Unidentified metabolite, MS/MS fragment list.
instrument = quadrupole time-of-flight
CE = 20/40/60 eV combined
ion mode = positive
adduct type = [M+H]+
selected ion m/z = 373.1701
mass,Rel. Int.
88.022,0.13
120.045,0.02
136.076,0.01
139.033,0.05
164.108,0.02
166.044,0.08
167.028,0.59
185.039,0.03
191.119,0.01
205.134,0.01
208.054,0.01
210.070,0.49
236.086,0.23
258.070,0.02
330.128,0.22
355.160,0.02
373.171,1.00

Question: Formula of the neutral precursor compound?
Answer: C19H24N4O2S
Question: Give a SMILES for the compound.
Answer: CCOc1ccccc1N1CCN(C(=O)c2csc(NC3CC3)n2)CC1
Question: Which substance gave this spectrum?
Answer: N-cyclopropyl-4-[4-(2-ethoxyphenyl)piperazine-1-carbonyl]-1,3-thiazol-2-amine
